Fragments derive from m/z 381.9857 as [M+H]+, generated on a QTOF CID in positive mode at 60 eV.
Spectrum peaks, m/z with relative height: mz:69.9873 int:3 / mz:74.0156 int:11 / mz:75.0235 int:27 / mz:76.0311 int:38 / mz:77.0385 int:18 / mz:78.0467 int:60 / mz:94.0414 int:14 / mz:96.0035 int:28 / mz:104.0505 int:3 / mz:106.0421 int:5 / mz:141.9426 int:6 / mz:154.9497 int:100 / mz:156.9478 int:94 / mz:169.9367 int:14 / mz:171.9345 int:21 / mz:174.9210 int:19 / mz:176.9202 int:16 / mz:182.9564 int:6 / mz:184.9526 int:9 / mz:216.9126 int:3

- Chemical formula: C14H12BrN3O3S
- Functional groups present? methoxy; benzene ring; aryl bromide
- Structure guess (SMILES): COc1ccc(Br)cc1S(=O)(=O)n1nnc2cc(C)ccc21
